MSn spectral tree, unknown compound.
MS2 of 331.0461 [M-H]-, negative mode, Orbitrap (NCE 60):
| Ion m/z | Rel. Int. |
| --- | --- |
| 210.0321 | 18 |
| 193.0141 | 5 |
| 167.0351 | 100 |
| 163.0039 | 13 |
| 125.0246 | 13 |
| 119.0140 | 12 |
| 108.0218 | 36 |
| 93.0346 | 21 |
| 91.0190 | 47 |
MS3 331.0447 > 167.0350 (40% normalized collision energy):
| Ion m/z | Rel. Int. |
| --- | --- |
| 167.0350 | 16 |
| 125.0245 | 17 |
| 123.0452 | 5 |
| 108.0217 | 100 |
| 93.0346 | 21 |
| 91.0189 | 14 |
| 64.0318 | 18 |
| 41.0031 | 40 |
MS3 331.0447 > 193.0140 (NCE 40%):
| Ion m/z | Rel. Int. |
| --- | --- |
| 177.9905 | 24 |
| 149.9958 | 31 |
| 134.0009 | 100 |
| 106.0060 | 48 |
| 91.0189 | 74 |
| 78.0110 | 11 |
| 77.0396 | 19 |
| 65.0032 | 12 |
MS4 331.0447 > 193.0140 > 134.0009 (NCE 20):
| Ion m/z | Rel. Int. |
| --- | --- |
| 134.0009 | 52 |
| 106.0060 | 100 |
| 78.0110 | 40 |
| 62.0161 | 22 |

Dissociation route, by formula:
C16H11O8- -(C8H4O4)-> C8H7O4-
C16H11O8- -(C7H6O3)-> C9H5O5- -(C2H3O2)-> C7H2O3-
formula	C16H12O8
smiles	O=C(O)c1cccc(O)c1C(=O)c1c(O)cc(C(=O)OC)cc1O
